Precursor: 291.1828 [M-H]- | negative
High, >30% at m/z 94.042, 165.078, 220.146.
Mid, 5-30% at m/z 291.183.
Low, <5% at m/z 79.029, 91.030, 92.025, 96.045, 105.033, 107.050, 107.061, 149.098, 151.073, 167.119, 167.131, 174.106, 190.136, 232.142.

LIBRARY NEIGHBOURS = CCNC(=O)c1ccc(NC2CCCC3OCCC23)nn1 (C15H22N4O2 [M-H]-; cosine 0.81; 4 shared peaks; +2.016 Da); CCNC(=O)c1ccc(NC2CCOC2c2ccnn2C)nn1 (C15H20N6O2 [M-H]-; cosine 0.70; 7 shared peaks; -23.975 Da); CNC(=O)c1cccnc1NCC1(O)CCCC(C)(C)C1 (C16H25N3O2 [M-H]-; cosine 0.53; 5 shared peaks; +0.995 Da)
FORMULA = C15H24N4O2
FRAGMENTS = 220.146 C12H18N3O-; 165.078 C7H9N4O-; 94.042 C4H4N3-
GROUPS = amide
SMILES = c1(NCC2CCOC2C(C)C)ccc(C(=O)NCC)nn1
INSTRUMENT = Bruker timsTOF Pro 2
COLLISION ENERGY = 40 eV
CCS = 179.9
